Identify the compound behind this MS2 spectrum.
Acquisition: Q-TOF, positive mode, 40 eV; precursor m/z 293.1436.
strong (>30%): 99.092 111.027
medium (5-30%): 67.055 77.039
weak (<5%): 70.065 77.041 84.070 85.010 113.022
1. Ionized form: [M+H]+
2. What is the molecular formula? C14H20N4OS
3. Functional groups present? tertiary amine; piperazine; thiophene
4. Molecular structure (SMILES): Cc1nnc(CN2CCN(C(C)c3ccsc3)CC2)o1
